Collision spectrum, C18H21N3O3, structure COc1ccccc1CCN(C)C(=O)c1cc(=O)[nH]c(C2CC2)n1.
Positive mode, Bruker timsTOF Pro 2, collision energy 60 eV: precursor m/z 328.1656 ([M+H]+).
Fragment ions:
68.049(4)
77.039(89)
79.054(84)
91.054(19)
103.055(79)
105.070(100)
119.049(5)
120.057(26)
135.081(19)
Ion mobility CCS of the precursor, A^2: 170.1
